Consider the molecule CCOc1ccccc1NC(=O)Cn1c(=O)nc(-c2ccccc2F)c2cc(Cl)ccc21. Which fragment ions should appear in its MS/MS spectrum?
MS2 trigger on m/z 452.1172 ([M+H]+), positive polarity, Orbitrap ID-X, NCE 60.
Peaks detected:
{123.024, 0.041}
{134.040, 0.041}
{181.016, 0.172}
{214.042, 0.279}
{239.037, 0.120}
{244.032, 0.242}
{252.069, 0.325}
{257.028, 0.064}
{258.035, 0.057}
{259.043, 0.283}
{275.038, 0.154}
{287.038, 1.000}
